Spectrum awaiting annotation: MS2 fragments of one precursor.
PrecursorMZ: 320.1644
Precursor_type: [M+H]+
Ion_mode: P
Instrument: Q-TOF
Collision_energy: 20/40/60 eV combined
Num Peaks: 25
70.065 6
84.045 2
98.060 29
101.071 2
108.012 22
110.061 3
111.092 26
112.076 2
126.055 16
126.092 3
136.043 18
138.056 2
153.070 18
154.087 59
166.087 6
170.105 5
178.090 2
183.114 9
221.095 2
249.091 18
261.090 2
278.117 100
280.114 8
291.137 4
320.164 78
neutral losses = C3H6 (propene) to 278.117
formula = C13H25N3O4S
smiles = O=C1CCC(C(=O)NCCCN(C(C)C)S(C)(=O)=O)CN1
